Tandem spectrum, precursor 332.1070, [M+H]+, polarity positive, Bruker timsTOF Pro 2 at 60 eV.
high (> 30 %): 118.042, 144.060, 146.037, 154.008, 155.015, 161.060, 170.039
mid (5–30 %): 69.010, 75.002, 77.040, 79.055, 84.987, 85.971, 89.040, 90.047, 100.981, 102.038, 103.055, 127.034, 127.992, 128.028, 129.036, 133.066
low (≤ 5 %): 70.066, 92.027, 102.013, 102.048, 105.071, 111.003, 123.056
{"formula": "C16H17N3O3S", "name": "2-(5-methoxy-1-benzofuran-3-yl)-N-[5-(propan-2-yl)-1,3,4-thiadiazol-2-yl]acetamide", "smiles": "COc1ccc2occ(CC(=O)Nc3nnc(C(C)C)s3)c2c1"}
